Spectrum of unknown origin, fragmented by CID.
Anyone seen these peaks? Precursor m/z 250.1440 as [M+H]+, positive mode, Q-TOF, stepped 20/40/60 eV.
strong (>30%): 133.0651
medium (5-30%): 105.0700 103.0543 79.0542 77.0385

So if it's [M+H]+, the molecule itself is 250.1440 - 1.0073 = 249.1367 Da.
The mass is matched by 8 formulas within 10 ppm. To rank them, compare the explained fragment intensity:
C14H19NO3 +0.9 ppm, 100%
C12H16FN5 -9.0 ppm, 100%
C7H16FN7O2 +7.1 ppm, 88%
Both C14H19NO3 and C12H16FN5 account for the product ions equally. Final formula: C14H19NO3 (+0.9 ppm, RDBE 6).
Peak-by-peak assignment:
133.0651 C9H9O+, loss of C5H11NO2
105.0700 C8H9+, loss of C6H11NO3
103.0543 C8H7+, loss of C6H13NO3
79.0542 C6H7+, loss of C8H13NO3
77.0385 C6H5+, loss of C8H15NO3; phenyl
Substructure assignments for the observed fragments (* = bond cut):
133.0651 *C(=O)c1ccc(CC)cc1
105.0700 *c1ccc(CC)cc1
103.0543 *c1ccc(CC)cc1
79.0542 *c1ccc(*)cc1
Solution: 2-[1-(4-ethylphenyl)-N-methylformamido]butanoic acid (C14H19NO3), SMILES CCc1ccc(C(=O)N(C)C(CC)C(=O)O)cc1.
